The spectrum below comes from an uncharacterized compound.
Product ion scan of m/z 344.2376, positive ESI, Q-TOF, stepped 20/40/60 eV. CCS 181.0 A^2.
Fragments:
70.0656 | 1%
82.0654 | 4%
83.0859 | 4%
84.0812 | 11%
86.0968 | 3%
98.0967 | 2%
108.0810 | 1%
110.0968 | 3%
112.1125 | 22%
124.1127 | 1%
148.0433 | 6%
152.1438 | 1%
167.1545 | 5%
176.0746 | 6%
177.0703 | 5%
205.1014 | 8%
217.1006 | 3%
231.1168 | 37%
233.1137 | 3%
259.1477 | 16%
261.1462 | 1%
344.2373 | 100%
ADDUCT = [M+H]+
NEUTRAL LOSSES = C5H11N (piperidine) to 259.1477
FORMULA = C17H33N3O2S
SMILES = CC1CC(C)CN(S(=O)(=O)N2CCC(N3CCCCC3)CC2)C1
NAME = 1'-[(3,5-dimethylpiperidin-1-yl)sulfonyl]-1,4'-bipiperidine
